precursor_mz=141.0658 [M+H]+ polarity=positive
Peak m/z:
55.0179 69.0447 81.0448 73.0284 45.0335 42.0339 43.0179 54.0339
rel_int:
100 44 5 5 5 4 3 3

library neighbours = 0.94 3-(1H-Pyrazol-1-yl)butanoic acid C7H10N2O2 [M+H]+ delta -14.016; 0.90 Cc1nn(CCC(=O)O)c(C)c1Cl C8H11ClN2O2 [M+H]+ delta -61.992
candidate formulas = C6H8N2O2 (-0.4 ppm)
formula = C6H8N2O2
fragments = 81.0448 C4H5N2+, 73.0284 C3H5O2+, 69.0447 C3H5N2+, 55.0179 C3H3O+, 45.0335 C2H5O+, 43.0179 C2H3O+
smiles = n1cccn1CCC(=O)O
instrument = Orbitrap ID-X
collision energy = NCE 60
